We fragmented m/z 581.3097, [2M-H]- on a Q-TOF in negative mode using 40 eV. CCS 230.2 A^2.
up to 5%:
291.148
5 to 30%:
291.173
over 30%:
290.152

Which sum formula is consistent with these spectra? C15H21N3O3
Peak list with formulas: 290.152 C15H20N3O3-
IHD? 7
